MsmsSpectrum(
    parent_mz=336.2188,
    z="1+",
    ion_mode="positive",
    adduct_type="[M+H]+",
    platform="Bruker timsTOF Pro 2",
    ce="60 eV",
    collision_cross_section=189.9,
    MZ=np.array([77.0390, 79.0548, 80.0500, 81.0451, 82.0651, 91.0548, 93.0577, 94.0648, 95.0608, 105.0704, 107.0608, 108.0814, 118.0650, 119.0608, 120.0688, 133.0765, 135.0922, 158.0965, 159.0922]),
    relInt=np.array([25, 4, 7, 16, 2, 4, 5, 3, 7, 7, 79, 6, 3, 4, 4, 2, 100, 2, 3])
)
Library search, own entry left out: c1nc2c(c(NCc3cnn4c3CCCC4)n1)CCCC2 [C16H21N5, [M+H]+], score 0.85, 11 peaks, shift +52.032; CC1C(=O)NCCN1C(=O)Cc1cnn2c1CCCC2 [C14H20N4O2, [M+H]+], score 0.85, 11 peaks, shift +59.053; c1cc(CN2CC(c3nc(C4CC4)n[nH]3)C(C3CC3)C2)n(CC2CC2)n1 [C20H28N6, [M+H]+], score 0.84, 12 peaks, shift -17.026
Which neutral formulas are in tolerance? C17H34FNS2 (-0.4 ppm), C20H25N5 (+1.6 ppm), C17H29N5S (-8.5 ppm); 18 CHNOPSFCl formulas within 10 ppm
Top-ranked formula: C20H25N5
Label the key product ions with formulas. 135.0922 C8H11N2+; 107.0608 C6H7N2+; 95.0608 C5H7N2+; 81.0451 C4H5N2+; 77.0390 C6H5+
Identify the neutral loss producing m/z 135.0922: C12H15N3
Is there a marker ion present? 77.0390 = phenyl
Identify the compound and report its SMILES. Cc1ccc(C)c(-n2ncc(NC(C)c3cc4n(n3)CCC4)c2C)c1
